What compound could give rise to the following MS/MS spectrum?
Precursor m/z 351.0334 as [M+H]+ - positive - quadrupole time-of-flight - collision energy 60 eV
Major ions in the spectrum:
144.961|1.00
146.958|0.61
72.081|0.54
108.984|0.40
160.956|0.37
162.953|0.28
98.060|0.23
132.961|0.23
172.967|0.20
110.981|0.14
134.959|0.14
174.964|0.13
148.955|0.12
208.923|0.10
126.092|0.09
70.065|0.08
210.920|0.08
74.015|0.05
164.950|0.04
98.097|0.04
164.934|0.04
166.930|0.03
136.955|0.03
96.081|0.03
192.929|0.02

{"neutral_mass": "350.0259", "formula": "C13H16Cl2N2O3S", "rdbe": "6", "groups": "amide; sulfonamide; benzene ring; pyrrolidine; aryl chloride", "smiles": "O=C(CCNS(=O)(=O)c1c(Cl)cccc1Cl)N1CCCC1", "name": "2,6-dichloro-N-[3-oxo-3-(pyrrolidin-1-yl)propyl]benzene-1-sulfonamide"}
